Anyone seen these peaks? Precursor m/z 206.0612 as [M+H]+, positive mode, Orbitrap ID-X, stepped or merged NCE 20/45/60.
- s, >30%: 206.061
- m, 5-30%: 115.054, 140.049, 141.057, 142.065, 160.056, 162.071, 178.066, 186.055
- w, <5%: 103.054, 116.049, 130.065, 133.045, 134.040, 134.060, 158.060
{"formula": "C11H8FNO2", "smiles": "Cc1cc(F)c2ncc(C(=O)O)cc2c1"}
